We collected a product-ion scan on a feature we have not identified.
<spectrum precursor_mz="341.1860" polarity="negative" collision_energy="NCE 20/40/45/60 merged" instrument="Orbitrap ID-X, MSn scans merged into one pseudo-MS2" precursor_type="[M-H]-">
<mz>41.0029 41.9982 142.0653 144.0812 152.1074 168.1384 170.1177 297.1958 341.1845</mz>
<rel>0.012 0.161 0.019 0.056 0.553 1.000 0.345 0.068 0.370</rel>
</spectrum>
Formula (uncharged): C20H26N2O3. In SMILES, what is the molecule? O=C(O)CC1(CNC(=O)CCc2c[nH]c3ccccc23)CCCCC1. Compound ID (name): [1-({[3-(1H-indol-3-yl)propanoyl]amino}methyl)cyclohexyl]acetic acid.
